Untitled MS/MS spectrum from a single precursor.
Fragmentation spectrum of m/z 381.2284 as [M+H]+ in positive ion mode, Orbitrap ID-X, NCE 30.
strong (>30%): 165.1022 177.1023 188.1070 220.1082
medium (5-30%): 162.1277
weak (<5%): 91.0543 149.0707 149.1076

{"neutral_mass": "380.2212", "formula": "C22H28N4O2", "groups": "urea; benzene ring; pyridine; morpholine; pyrrolidine", "smiles": "C1(Cc2ccccc2)CCCN1C(=O)NCc1cccnc1N1CCOCC1"}
